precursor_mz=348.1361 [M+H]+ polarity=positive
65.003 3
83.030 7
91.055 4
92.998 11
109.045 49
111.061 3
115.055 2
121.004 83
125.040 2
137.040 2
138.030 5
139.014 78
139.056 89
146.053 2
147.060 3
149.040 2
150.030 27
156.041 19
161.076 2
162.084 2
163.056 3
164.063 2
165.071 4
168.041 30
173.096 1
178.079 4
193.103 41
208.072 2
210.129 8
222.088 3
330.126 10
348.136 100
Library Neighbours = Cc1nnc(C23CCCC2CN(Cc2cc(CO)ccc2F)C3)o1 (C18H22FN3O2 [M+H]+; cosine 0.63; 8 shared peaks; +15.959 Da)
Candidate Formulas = C17H18FN3O4 (+2.0 ppm), C12H18F5N3O3 (+5.7 ppm), C13H24ClF2NO5 (-6.6 ppm), C8H17F4N9S (+7.1 ppm); 74 CHNOPSFCl formulas within 10 ppm
Formula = C17H18FN3O4
Rdbe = 10
Smiles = COc1c(F)cccc1CC1CCCN1C(=O)c1cc(C(=O)O)[nH]n1
Instrument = Bruker timsTOF Pro 2
Collision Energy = stepped 20/40/60 eV
Ccs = 178.1
